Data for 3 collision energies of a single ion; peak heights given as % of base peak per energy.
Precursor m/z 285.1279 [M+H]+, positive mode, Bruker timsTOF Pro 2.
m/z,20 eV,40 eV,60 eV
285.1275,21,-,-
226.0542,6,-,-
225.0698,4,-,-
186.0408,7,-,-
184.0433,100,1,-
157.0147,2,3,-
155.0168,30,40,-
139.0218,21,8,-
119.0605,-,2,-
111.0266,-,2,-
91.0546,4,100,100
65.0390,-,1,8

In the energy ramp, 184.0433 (C8H10NO2S+) starts as the base peak and 91.0546 (C7H7+) ends as it.
Question: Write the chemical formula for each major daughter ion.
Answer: 184.0433 C8H10NO2S+, 155.0168 C7H7O2S+, 139.0218 C7H7OS+, 91.0546 C7H7+
Question: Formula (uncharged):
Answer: C13H20N2O3S
Question: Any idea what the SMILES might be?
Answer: Cc1ccc(S(=O)(=O)NCCC(=O)NC(C)C)cc1
